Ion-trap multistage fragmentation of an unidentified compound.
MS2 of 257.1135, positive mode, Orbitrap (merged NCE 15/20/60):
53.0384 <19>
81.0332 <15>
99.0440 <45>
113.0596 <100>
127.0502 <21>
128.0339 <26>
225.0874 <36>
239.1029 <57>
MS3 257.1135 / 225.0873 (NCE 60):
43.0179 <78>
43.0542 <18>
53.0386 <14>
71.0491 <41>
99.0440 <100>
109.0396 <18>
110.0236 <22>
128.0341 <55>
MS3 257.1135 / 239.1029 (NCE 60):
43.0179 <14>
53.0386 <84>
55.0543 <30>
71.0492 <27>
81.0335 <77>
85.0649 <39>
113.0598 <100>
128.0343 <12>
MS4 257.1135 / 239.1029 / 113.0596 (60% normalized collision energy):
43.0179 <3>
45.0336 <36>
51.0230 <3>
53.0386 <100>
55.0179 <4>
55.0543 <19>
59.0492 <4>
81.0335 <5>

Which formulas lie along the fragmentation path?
C11H17N2O5+, minus CH4O gives C10H13N2O4+
C11H17N2O5+, minus H2O gives C11H15N2O4+, minus C5H6N2O2 gives C6H9O2+
adduct	[M+H]+
formula	C11H16N2O5
smiles	COCC(C)(CC(=O)O)NC(=O)c1cc(C)on1
